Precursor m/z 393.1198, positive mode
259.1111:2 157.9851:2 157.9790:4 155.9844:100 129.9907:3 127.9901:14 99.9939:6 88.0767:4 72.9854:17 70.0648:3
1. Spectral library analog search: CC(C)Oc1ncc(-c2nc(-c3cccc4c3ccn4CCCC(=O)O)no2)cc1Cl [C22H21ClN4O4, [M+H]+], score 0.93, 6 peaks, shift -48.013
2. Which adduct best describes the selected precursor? [M+Na]+
3. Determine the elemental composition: C17H23ClN2O5
4. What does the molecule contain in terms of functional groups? carboxylic acid, amide, pyridine, aryl chloride
5. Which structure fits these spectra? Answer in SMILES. CC(C)Oc1ncc(C(=O)N(CCC(=O)O)C2CCOCC2)cc1Cl
6. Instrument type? Bruker timsTOF Pro 2
7. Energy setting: 60 eV
8. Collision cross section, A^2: 203.7
